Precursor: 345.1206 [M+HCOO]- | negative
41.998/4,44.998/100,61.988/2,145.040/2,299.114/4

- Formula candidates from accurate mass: C15H16N4O3 (+0.5 ppm), C13H18F2N4S (+1.2 ppm), C12H17FN4O4 (-3.3 ppm); 20 CHNOPSFCl formulas within 5 ppm
- Assigned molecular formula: C15H16N4O3
- Calculated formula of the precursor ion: C16H17N4O5-
- Total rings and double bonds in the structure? 10
- Compound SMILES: CCNC(=O)C1CN(C(=O)c2nnc(-c3ccccc3)o2)C1
- Instrument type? Orbitrap ID-X, MSn scans merged into one pseudo-MS2
- Energy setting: stepped or merged NCE 15/20/40/60
